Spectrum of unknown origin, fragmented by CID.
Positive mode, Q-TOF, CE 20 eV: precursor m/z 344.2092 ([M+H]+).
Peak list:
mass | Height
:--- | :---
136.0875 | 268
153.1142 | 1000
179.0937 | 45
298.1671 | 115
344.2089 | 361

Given [M+H]+, one obtains M = 344.2092 - 1.0073 = 343.2019 Da.
Of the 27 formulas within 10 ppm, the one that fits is C18H25N5O2 (+3.2 ppm, RDBE 9).
Working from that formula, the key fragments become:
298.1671 C16H20N5O+, loss of ethanol (C2H6O)
179.0937 C8H11N4O+, loss of C10H15NO
153.1142 C7H13N4+, loss of C11H13NO2
136.0875 C7H10N3+, loss of C11H16N2O2
Q: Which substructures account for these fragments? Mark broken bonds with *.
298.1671 *Cc1cccc(CNC(=O)NC2CCCn3nc(C)nc32)c1
179.0937 *C(=O)NC1CCCn2nc(C)nc21
153.1142 *NC1CCCn2nc(C)nc21
136.0875 *C1CCCn2nc(C)nc21
All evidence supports C18H25N5O2 with the connectivity CCOCc1cccc(CNC(=O)NC2CCCn3nc(C)nc32)c1.
